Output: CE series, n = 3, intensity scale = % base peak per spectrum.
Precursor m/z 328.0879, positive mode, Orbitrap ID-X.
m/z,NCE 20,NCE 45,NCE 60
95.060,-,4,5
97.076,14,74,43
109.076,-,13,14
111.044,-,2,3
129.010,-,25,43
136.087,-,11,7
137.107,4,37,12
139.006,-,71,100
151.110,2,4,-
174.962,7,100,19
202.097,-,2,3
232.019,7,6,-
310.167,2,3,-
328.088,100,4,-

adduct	[M+H]+
fragments	174.962 C6H4ClO2S+, 137.107 C8H13N2+, 136.087 C7H10N3+, 109.076 C6H9N2+, 97.076 C5H9N2+
formula	C14H18ClN3O2S
smiles	Cc1cc(C)n(CC(C)NS(=O)(=O)c2ccc(Cl)cc2)n1
